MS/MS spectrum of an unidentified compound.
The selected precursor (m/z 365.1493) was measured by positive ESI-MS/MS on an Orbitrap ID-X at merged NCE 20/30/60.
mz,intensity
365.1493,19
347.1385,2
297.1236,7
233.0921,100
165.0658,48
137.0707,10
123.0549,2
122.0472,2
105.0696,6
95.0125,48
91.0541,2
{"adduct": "[M+H]+", "formula": "C21H20N2O4", "smiles": "COc1ccc(NC(=O)CCc2ccccc2)cc1NC(=O)c1ccco1"}
